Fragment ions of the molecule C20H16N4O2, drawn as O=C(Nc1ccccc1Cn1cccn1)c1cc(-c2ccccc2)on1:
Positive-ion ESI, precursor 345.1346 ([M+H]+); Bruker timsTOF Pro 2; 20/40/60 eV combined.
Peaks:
# > 30 %
91.055 [C7H7+]	132.045 [C8H6NO+]	247.087 [C16H11N2O+]	277.098 [C17H13N2O2+]
# 5–30 %
77.039 [C6H5+]	105.034 [C7H5O+]	219.092 [C15H11N2+]	249.102 [C16H13N2O+]
CCS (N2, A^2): 184.7
